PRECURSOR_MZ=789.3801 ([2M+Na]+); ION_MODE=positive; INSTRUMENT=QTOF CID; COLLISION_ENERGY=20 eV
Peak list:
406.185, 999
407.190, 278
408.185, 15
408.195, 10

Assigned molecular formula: C20H25N5O3.
